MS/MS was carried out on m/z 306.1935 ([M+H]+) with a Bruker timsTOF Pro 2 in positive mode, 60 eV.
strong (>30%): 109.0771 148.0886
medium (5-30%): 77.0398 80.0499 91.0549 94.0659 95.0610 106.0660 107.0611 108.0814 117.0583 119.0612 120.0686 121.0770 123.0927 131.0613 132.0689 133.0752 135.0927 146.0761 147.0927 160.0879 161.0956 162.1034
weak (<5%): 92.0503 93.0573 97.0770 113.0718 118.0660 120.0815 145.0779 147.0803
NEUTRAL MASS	305.1852
PRECURSOR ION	C15H24N5O2+
FRAGMENTS	160.0879 C9H10N3+, 148.0886 C8H10N3+, 147.0927 C9H11N2+, 135.0927 C8H11N2+, 133.0752 C8H9N2+, 132.0689 C8H8N2+, 123.0927 C7H11N2+, 109.0771 C6H9N2+
FORMULA	C15H23N5O2
RDBE	7
GROUPS	secondary amine, pyrazole
SMILES	Cc1c(C2OCCC2NCc2nnc(C(C)C)o2)cnn1C
NAME	(2R,3S)-2-(1,5-dimethyl-1H-pyrazol-4-yl)-N-{[5-(propan-2-yl)-1,3,4-oxadiazol-2-yl]methyl}oxolan-3-amine
